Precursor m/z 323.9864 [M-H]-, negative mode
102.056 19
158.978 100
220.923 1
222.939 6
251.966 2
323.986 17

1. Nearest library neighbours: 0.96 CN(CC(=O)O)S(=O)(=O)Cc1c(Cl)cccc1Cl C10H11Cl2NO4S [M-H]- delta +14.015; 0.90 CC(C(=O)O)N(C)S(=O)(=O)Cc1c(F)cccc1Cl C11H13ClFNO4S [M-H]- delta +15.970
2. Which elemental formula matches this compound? C11H13Cl2NO4S
3. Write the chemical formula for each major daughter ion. 222.939 C7H5Cl2O2S-; 158.978 C7H5Cl2-; 102.056 C4H8NO2-
4. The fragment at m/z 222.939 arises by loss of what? C4H7NO2
5. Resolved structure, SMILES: c1(CS(=O)(=O)N(C)C(C)C(=O)O)c(Cl)cccc1Cl
6. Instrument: Bruker timsTOF Pro 2
7. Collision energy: 20/40/60 eV combined
8. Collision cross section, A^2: 166.8
